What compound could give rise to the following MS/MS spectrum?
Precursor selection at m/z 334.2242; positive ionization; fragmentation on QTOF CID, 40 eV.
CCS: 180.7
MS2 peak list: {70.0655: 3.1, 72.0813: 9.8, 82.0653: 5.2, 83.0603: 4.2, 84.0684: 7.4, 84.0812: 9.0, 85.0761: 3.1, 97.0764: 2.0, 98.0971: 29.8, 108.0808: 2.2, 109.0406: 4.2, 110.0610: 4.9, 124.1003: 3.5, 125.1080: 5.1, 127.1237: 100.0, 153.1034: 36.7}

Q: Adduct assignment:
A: [M+H]+
Q: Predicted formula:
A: C17H27N5O2
Q: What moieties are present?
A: tertiary amine, urea, piperazine
Q: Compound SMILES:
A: CC(C)C(NC(=O)N1CCN(C2CC2)CC1)c1nc(C2CC2)no1
